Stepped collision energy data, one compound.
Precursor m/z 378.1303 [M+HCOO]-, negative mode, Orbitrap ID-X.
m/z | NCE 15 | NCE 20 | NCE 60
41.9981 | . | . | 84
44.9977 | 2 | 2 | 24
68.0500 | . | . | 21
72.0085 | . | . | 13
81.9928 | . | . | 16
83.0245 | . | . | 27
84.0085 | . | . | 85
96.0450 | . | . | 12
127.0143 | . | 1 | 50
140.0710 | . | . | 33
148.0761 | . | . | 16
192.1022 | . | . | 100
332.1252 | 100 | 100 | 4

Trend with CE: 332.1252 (C16H18N3O5-) dominant early, 192.1022 (C11H14NO2-) dominant late.
1. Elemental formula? C16H19N3O5
2. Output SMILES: O=C(NC1C2CN(C(=O)c3coc(=O)[nH]3)CC21)C1CC2CCC1O2
